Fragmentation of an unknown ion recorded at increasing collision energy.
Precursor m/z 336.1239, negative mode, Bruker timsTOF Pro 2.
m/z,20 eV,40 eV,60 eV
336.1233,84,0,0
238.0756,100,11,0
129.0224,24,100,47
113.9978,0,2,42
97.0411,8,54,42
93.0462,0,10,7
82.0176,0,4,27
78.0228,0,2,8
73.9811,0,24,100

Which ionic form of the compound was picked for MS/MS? [M-H]-
Major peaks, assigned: 238.0756 C11H13ClN3O-; 129.0224 C5H6ClN2-; 113.9978 C4H3ClN2-; 97.0411 C4H5N2O-; 93.0462 C5H5N2-
Which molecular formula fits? C15H20ClN5O2
Known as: 4-chloro-3-ethyl-N-[(1S,2R)-2-[(1-methyl-1H-pyrazol-4-yl)oxy]cyclopentyl]-1H-pyrazole-5-carboxamide
Suggested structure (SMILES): CCc1n[nH]c(C(=O)NC2CCCC2Oc2cnn(C)c2)c1Cl
